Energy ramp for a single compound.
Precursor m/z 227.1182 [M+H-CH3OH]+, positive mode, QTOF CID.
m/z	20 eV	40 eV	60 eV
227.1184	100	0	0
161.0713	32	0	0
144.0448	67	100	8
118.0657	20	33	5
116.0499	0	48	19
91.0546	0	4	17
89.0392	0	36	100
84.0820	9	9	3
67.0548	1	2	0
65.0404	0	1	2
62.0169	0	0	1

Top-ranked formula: C15H18N2O2. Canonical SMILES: C1CCC(OC)C1NC(=O)c1cc2ccccc2[nH]1.
